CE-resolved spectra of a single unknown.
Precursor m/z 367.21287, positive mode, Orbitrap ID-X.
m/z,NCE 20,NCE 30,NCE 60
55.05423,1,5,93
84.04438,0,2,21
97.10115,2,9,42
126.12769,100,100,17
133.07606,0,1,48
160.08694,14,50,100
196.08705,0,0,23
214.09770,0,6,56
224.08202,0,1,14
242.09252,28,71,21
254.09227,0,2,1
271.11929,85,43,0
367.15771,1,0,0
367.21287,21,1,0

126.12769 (C8H16N+) is most intense at low collision energy but is overtaken by 160.08694 (C9H10N3+) at high collision energy.
- Which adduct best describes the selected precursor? [M+H]+
- Can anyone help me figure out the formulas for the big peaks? 271.11929 C14H15N4O2+, 242.09252 C13H12N3O2+, 224.08202 C13H10N3O+, 214.09770 C12H12N3O+, 196.08705 C12H10N3+, 160.08694 C9H10N3+, 133.07606 C8H9N2+, 126.12769 C8H16N+
- Molecular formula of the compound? C21H26N4O2
- Elucidated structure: C(=O)(Nc1cn[nH]c1-c1ccccc1)C1CC(=O)N(C2CCC(C)CC2)C1
